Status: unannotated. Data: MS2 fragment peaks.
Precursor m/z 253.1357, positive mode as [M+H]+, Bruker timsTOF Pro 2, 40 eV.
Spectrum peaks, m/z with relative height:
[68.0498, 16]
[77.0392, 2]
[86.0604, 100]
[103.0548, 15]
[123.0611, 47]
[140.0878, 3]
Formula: C13H17FN2O2
Smiles: O=C(NCCc1ccccc1F)C1CC(O)CN1
